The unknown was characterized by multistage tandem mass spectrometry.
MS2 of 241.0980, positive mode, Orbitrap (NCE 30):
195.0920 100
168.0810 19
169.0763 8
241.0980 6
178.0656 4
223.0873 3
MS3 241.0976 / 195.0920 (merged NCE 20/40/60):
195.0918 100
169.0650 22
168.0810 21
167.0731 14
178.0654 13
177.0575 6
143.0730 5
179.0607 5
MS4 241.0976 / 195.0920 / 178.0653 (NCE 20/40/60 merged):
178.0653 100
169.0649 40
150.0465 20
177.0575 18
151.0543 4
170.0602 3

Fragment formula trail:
C14H13N2O2+, minus CH2O2 gives C13H11N2+, minus H3N gives C13H8N+
Determine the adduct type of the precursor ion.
[M+H]+
Based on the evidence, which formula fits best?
C14H12N2O2
Structure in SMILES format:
C(=Cc1ccc(N)cc1)c1cccc(C(=O)O)n1
